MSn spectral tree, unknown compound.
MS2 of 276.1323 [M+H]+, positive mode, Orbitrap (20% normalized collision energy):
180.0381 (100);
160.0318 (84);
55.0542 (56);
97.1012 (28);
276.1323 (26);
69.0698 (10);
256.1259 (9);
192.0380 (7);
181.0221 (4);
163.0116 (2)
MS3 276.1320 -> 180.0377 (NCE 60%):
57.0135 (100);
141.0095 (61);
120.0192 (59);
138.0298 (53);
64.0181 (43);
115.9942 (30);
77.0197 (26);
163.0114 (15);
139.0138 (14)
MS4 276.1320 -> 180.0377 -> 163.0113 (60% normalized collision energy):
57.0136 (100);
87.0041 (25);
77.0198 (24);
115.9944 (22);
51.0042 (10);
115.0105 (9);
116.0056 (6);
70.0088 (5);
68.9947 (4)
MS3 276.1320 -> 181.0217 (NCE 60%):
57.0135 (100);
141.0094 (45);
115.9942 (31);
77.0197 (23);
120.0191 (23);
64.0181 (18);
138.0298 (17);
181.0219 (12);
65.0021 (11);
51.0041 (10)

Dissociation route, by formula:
C12H17F3N3O+ -(C7H12)-> C5H5F3N3O+ -(H3N)-> C5H2F3N2O+
C12H17F3N3O+ -(C4H14FN)-> C8H3F2N2O+
FORMULA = C12H16F3N3O
SMILES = CC(C)C1CC(NC(=O)c2[nH]ncc2C(F)(F)F)C1
